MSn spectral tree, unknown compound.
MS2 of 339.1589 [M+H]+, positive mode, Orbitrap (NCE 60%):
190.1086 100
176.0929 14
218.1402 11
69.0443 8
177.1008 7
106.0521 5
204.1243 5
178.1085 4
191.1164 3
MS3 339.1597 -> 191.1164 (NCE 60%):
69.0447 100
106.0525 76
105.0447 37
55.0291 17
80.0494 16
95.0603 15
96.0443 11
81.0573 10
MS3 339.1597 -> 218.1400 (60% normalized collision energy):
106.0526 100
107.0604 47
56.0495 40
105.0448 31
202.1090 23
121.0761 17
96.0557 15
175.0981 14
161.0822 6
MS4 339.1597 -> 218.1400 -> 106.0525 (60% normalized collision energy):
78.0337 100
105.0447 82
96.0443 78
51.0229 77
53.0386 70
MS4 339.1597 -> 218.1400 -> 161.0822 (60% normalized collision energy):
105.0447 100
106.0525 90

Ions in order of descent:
C14H23N6O2S+ -(C5H10NO2S)-> C9H13N5+
C14H23N6O2S+ -(C3H7NO2S)-> C11H16N5+ -(C3H7N)-> C8H9N4+
{"formula": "C14H22N6O2S", "smiles": "CCS(=O)(=O)N1CCN(c2nnc(-c3cccn3C)n2C)CC1"}
